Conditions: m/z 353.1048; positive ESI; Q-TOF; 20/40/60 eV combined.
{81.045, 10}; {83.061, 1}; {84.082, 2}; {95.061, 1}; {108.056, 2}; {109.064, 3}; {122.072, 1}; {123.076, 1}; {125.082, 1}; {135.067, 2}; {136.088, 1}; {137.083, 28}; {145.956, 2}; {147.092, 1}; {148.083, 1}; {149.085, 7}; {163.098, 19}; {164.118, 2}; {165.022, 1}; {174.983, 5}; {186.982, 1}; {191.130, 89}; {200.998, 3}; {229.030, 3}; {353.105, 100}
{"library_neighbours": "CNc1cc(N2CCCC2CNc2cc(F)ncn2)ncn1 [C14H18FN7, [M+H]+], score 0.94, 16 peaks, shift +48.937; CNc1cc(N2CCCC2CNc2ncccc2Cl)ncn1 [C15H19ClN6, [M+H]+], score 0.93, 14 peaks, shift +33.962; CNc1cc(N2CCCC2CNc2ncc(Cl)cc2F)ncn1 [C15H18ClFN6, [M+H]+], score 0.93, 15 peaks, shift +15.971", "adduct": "[M+H]+", "candidate_formulas": "C15H18Cl2N6 (+1.5 ppm), C9H20Cl2F2N6O2 (-5.0 ppm), C15H23Cl2FN2S (+9.1 ppm); 108 CHNOPSFCl formulas within 10 ppm", "formula": "C15H18Cl2N6", "fragments": "191.130 C10H15N4+, 163.098 C8H11N4+, 137.083 C6H9N4+", "groups": "pyridine; pyrrolidine; pyrimidine; aryl chloride", "smiles": "CNc1cc(N2CCCC2CNc2ncc(Cl)cc2Cl)ncn1", "name": "6-(2-{[(3,5-dichloropyridin-2-yl)amino]methyl}pyrrolidin-1-yl)-N-methylpyrimidin-4-amine"}
